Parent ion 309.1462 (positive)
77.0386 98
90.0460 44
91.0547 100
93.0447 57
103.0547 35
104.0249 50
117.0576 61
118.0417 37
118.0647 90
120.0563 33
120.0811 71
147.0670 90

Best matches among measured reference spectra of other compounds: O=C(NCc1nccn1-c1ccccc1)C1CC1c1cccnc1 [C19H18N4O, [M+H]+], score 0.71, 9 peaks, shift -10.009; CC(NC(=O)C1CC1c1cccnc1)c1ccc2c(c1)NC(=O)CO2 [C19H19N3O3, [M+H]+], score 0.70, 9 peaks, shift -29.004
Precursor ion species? [M+H]+
Exact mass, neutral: 308.1386
Candidate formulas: C16H16N6O (+1.2 ppm), C12H21FN2O6 (+1.8 ppm), C12H24N2O5S (-5.4 ppm), C8H20F4N6S (-5.5 ppm), C18H25ClS (+7.7 ppm); 36 CHNOPSFCl formulas within 10 ppm
Suggest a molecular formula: C16H16N6O
Determine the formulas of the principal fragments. 147.0670 C7H7N4+, 120.0811 C8H10N+, 118.0647 C8H8N+, 117.0576 C8H7N+, 77.0386 C6H5+
Which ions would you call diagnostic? 77.0386 = phenyl
Tentative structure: N#Cc1nccnc1N1CCN(c2ccc(C(N)=O)cc2)CC1
Name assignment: 4-[4-(3-cyanopyrazin-2-yl)piperazin-1-yl]benzamide
Which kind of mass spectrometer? Bruker timsTOF Pro 2
Which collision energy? 60 eV
Collision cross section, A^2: 178.3
